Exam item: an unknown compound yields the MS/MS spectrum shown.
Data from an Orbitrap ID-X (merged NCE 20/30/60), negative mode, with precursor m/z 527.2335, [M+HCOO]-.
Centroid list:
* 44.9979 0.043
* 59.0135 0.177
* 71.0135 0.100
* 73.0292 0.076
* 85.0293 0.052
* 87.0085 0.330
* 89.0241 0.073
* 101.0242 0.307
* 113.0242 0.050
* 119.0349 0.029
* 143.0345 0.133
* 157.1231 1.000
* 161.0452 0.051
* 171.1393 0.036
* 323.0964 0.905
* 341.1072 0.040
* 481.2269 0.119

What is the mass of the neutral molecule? 482.2363. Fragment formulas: 323.0964 C12H19O10-, 157.1231 C9H17O2-, 101.0242 C4H5O3-, 87.0085 C3H3O3-, 59.0135 C2H3O2-. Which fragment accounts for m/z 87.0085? C3H3O3-. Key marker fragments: 157.1231 = fatty acyl carboxylate 9:0, 59.0135 = acetate or sugar cross-ring ion. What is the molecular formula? C21H38O12. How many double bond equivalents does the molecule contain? 3. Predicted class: Saccharolipids. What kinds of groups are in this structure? ester, alcohol, glycoside. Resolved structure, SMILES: C(OC(=O)CCCCCC(C)C)C1OC(OC2OC(CO)C(O)C(O)C2O)C(O)C(O)C1O.
